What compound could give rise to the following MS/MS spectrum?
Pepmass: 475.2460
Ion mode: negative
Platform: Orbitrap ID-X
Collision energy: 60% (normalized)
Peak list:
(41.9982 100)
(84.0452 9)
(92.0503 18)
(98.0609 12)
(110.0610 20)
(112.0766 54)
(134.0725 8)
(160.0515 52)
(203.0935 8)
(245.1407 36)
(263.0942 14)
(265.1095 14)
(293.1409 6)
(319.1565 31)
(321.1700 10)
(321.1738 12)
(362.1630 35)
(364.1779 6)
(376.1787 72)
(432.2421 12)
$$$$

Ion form [M-H]-; neutral M computed as 475.2460 + 1.0073 = 476.2533.
Against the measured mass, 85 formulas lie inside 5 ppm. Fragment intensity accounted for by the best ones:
C26H32N6O3 -0.7 ppm, 98%
C18H36N8O5S +0.7 ppm, 91%
C17H34FN10O3P -0.9 ppm, 91%
C18H34ClFN10O2 -1.3 ppm, 94%
C20H33N10O2P +1.5 ppm, 91%
Final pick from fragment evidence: C26H32N6O3, at -0.7 ppm, RDBE 14.
Annotated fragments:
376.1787 C21H22N5O2-, loss of C5H9NO
362.1630 C20H20N5O2-, loss of C6H11NO
319.1565 C19H19N4O-, loss of C7H12N2O2
245.1407 C13H17N4O-, loss of C13H14N2O2
160.0515 C8H6N3O-, loss of C18H25N3O2
112.0766 C6H10NO-, loss of C20H21N5O2
110.0610 C6H8NO-, loss of C20H23N5O2
92.0503 C6H6N-, loss of C20H25N5O3
41.9982 CNO-, loss of C25H31N5O2; cyanate
Our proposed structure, NC(=O)C1CCCN(c2ccc(C(=O)Nc3ccc(N4CCN(C(=O)C5CC5)CC4)nc3)cc2)C1, matches the formula C26H32N6O3.
